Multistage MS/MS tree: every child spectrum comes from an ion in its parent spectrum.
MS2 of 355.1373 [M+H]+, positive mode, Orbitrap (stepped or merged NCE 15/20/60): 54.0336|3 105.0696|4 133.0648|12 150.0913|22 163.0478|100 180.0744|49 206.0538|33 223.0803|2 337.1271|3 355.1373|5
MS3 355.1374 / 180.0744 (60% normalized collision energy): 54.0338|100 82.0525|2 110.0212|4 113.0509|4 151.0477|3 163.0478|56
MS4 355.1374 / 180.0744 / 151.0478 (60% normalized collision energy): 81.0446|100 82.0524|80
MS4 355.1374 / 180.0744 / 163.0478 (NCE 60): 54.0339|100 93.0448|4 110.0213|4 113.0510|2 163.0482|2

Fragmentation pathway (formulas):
C16H18F3N4O2+, minus C10H9NO2 gives C6H9F3N3+, minus CH3N gives C5H6F3N2+
C16H18F3N4O2+, minus C10H9NO2 gives C6H9F3N3+, minus H3N gives C6H6F3N2+
{"formula": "C16H17F3N4O2", "smiles": "O=C(NCc1nccn1CC(F)(F)F)NC1c2ccccc2CC1O"}
